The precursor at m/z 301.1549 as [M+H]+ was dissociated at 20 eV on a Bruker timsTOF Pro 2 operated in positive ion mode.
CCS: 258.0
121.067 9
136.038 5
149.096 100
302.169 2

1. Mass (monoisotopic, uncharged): 300.1474
2. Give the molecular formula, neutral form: C17H20N2O3
3. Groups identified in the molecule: amide; methoxy; benzene ring; pyridine
4. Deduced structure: CCC(NC(=O)Cn1ccccc1=O)c1ccc(OC)cc1
